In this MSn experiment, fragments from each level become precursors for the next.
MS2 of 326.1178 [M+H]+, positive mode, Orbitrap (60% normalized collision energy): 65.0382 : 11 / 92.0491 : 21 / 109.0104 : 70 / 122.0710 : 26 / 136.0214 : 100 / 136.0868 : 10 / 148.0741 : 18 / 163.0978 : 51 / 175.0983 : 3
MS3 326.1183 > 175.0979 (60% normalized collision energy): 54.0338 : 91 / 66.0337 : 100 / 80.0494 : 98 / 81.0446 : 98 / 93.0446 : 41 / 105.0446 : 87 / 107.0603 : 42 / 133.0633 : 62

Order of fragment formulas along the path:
C15H16N7S+ -(C6H5N3S)-> C9H11N4+
FORMULA: C15H15N7S
SMILES: Cc1cc(NCc2cn(-c3cccs3)nn2)n2nc(C)cc2n1
